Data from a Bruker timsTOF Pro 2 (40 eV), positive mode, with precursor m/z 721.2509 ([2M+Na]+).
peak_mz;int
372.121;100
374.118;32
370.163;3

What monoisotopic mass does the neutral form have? 349.1306
Determine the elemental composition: C16H20ClN5O2
